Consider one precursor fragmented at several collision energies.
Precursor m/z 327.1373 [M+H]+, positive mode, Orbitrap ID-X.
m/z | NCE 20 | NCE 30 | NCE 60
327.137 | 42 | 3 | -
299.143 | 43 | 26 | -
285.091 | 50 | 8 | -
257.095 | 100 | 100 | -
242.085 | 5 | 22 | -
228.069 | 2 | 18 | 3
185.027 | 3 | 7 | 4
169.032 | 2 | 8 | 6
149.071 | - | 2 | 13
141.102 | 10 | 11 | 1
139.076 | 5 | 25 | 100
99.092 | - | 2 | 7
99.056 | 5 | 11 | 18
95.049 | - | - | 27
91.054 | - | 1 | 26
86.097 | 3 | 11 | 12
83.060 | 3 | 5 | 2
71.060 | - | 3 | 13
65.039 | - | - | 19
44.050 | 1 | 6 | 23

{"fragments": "299.143 C14H23N2O3S+, 285.091 C12H17N2O4S+, 257.095 C11H17N2O3S+, 242.085 C11H16NO3S+, 228.069 C10H14NO3S+, 141.102 C7H13N2O+, 99.056 C4H7N2O+, 95.049 C6H7O+", "formula": "C15H22N2O4S", "smiles": "CCOc1cccc(S(=O)(=O)N2CCN(C(C)C)C(=O)C2)c1"}
